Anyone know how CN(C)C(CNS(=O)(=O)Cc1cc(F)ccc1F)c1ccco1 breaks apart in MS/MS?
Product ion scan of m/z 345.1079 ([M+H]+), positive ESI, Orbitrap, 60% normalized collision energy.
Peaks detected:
strong (>30%): 127.0350
medium (5-30%): 109.0519 80.0491 46.0649
weak (<5%): 193.0457 81.0331
